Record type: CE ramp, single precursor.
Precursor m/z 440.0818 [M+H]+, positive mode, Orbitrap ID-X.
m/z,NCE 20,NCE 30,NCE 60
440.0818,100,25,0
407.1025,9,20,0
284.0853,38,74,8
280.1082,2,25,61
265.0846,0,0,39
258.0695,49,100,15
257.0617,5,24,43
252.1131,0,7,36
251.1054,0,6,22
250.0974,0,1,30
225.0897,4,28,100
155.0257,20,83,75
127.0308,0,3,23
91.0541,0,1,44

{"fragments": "407.1025 C22H18ClN3O3+, 284.0853 C15H14N3OS+, 280.1082 C16H14N3O2+, 258.0695 C13H12N3OS+, 252.1131 C15H14N3O+, 250.0974 C15H12N3O+, 155.0257 C8H8ClO+, 127.0308 C7H8Cl+", "formula": "C22H18ClN3O3S", "smiles": "c1c(NC(=O)C(C)Oc2cccc(Cl)c2)ccc2c1Sc1ncccc1C(=O)N2C"}
